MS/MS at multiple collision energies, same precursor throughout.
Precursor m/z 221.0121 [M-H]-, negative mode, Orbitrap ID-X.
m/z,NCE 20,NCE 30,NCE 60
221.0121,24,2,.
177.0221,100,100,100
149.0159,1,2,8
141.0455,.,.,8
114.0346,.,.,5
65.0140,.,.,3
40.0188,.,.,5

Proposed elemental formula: C10H7ClN2O2
Proposed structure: O=C(O)c1cn[nH]c1-c1ccc(Cl)cc1
